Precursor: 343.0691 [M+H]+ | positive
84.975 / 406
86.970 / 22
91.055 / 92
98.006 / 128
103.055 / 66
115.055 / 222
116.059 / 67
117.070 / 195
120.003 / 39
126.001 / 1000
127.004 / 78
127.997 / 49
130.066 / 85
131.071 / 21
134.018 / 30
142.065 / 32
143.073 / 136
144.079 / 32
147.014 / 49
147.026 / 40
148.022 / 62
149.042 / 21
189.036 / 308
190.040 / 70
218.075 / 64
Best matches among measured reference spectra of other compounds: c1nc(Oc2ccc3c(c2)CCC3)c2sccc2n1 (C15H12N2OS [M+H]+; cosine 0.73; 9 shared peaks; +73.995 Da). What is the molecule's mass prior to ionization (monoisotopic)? 342.0609. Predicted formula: C16H14N4OS2. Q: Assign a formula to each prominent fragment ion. 126.001 C5H4NOS+; 117.070 C9H9+; 115.055 C9H7+; 98.006 C4H4NS+; 91.055 C7H7+. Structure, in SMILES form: Cc1nscc1C(=O)Nc1nnc(C2(c3ccccc3)CC2)s1. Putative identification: 3-methyl-N-[5-(1-phenylcyclopropyl)-1,3,4-thiadiazol-2-yl]-1,2-thiazole-4-carboxamide. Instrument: Bruker timsTOF Pro 2. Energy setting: 60 eV. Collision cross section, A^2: 181.9.
